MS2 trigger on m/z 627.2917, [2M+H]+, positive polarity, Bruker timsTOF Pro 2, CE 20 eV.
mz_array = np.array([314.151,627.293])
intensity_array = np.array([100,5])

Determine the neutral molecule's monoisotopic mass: 313.1426. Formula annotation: C17H19N3O3. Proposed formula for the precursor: C34H39N6O6+.
